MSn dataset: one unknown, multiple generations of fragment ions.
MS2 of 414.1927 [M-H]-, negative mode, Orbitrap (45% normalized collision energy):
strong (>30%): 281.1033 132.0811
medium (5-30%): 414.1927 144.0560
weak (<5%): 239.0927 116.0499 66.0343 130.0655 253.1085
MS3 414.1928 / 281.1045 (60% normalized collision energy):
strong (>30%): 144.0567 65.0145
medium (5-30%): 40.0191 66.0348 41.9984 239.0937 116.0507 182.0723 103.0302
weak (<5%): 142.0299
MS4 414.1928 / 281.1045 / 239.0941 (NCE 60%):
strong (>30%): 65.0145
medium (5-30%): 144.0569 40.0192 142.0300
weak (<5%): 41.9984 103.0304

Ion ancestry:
C24H24N5O2-, minus C9H11N gives C15H13N4O2-, minus C2H2O gives C13H11N4O-
formula: C24H25N5O2
name: 2-METHYL-1-{1-[5-(PYRIDIN-4-YL)-1H-PYRAZOLE-3-CARBONYL]PIPERIDINE-4-CARBONYL}-2,3-DIHYDRO-1H-INDOLE
smiles: CC1Cc2ccccc2N1C(=O)C1CCN(C(=O)c2cc(-c3ccncc3)n[nH]2)CC1
